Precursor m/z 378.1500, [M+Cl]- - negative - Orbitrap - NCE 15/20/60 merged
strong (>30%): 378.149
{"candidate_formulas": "C18H30FNS2 (+0.7 ppm), C18H22FN5O (-0.7 ppm), C21H21N5 (+2.6 ppm), C15H31F2NOS2 (-2.7 ppm), C17H26FNO5 (+3.2 ppm); 18 CHNOPSFCl formulas within 5 ppm", "formula": "C18H22FN5O"}
